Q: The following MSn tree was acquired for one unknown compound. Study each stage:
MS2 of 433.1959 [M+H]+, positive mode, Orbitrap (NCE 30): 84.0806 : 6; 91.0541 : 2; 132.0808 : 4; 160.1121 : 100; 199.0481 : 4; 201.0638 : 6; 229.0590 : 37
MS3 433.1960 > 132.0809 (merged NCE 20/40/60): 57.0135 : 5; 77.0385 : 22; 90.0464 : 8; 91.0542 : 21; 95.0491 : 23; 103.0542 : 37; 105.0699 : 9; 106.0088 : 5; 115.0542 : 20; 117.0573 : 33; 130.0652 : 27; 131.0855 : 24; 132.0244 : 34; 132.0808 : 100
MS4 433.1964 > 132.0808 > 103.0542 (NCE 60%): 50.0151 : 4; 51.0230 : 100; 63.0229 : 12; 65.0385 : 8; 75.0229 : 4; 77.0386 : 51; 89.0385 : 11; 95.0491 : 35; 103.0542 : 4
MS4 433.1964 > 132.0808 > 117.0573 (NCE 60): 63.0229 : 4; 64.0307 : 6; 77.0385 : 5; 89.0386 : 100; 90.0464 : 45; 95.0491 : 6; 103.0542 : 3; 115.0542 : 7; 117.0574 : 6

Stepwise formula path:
C21H24F3N6O+ -(C12H14F3N5O)-> C9H10N+ -(CH3N)-> C8H7+
C21H24F3N6O+ -(C12H14F3N5O)-> C9H10N+ -(CH3)-> C8H7N+
Provide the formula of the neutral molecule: C21H23F3N6O
Proposed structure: COc1ccc(-n2nnnc2C(F)(F)F)cc1CNC1CCCNC1c1ccccc1
Identified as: Vofopitant
